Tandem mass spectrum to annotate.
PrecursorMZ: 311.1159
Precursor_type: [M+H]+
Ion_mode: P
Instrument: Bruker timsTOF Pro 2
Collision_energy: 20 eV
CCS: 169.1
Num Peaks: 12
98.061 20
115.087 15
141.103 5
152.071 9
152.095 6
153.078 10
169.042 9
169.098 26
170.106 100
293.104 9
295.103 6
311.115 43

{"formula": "C15H19ClN2O3", "rdbe": "7", "smiles": "c1(Cl)ccc(OC(C)C(=O)NC2CCC(=O)NC2)c(C)c1"}
